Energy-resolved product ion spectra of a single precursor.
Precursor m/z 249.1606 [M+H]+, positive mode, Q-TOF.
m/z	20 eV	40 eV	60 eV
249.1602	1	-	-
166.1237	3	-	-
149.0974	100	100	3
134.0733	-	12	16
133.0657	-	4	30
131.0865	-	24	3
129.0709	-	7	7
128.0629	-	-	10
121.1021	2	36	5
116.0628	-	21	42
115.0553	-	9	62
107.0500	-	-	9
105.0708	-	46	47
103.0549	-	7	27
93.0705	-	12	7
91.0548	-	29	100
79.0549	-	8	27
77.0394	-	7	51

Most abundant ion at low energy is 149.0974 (C10H13O+); at high energy it is 91.0548 (C7H7+).
Give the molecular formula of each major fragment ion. 149.0974 C10H13O+; 134.0733 C9H10O+; 133.0657 C9H9O+; 131.0865 C10H11+; 121.1021 C9H13+; 116.0628 C9H8+; 115.0553 C9H7+; 105.0708 C8H9+. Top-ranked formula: C14H20N2O2. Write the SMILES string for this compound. C=CCNC(=O)NCCc1cc(C)c(O)c(C)c1.
